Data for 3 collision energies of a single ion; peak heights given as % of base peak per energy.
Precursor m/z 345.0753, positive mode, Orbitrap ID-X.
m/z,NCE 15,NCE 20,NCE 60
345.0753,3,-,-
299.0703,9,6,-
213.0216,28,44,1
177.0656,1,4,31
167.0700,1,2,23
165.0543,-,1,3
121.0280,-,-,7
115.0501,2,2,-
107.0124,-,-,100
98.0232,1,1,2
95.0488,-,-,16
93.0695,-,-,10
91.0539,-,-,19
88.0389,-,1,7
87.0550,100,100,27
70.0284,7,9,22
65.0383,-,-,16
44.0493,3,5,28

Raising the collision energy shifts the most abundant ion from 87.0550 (C3H7N2O+) to 107.0124 (C6H3O2+).
What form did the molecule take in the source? [M+H]+. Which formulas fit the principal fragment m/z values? 213.0216 C9H9O4S+; 107.0124 C6H3O2+; 95.0488 C6H7O+; 91.0539 C7H7+; 87.0550 C3H7N2O+; 70.0284 C3H4NO+; 65.0383 C5H5+; 44.0493 C2H6N+. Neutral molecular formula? C13H16N2O7S. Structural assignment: NC(=O)CC(NS(=O)(=O)c1ccc2c(c1)OCCCO2)C(=O)O.
